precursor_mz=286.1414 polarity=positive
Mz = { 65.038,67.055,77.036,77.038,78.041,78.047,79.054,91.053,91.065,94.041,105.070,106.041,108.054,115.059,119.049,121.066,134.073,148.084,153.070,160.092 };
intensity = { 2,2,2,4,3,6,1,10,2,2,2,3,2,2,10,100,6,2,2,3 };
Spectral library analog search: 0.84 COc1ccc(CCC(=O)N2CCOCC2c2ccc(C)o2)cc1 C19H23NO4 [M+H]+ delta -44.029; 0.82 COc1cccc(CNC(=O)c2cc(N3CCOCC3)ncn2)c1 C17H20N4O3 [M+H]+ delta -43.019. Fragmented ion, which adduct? [M+Na]+. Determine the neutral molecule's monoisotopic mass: 263.1521. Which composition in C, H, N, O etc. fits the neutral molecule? C15H21NO3. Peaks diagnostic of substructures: 77.038 = phenyl. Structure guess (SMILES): COCC(=O)NC1(c2ccc(OC)cc2)CCCC1. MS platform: Bruker timsTOF Pro 2. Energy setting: 60 eV. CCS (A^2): 168.8.
